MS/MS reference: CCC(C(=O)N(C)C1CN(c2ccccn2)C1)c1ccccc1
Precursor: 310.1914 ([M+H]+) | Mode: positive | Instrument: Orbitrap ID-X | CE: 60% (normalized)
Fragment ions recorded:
44.049 (2), 70.065 (6), 91.054 (52), 95.060 (4), 96.044 (12), 106.065 (5), 107.060 (14), 110.060 (3), 116.049 (5), 118.052 (3), 119.085 (7), 121.076 (2), 132.068 (7), 133.076 (100), 134.060 (9), 151.086 (23)
